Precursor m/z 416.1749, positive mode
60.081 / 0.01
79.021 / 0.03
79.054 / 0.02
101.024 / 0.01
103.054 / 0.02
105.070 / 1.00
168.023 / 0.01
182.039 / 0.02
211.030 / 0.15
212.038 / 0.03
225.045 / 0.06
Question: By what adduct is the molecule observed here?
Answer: [M+H]+
Question: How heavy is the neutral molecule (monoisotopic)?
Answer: 415.1678
Question: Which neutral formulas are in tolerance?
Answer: C20H25N5O3S (-0.5 ppm), C21H26N3O4P (+3.7 ppm), C12H24ClF2N9O3 (+4.2 ppm), C10H26ClF4N9S (+4.7 ppm); 61 CHNOPSFCl formulas within 5 ppm
Question: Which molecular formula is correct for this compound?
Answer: C20H25N5O3S
Question: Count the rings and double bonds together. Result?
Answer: 11
Question: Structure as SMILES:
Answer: CCCNC(=O)CSc1nc2c(c(=O)n(Cc3ccc(C)cc3)c(=O)n2C)n1C
Question: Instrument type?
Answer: Orbitrap ID-X
Question: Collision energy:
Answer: NCE 60%
